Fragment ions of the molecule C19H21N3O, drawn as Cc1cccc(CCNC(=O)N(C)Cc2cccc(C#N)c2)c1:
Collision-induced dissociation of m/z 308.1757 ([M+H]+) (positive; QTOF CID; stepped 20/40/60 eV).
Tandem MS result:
• (89.039) 13
• (91.055) 4
• (116.050) 100
• (119.086) 9
• (147.092) 4
• (173.071) 2
• (308.176) 11
Ion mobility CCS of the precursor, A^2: 172.5
